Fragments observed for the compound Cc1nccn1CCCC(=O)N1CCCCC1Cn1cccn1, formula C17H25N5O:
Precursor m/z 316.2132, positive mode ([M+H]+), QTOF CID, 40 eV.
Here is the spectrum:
79.054=52(C6H7+)  81.070=194(C6H9+)  86.060=46(C4H8NO+)  98.060=49(C5H8NO+)  98.097=46(C6H12N+)  107.061=41(C6H7N2+)  124.076=91(C7H10NO+)  137.071=30(C7H9N2O+)  149.108=56(C9H13N2+)  166.123=658(C10H16NO+)  192.114=52(C10H14N3O+)  234.161=999(C13H20N3O+)
CCS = 169.1
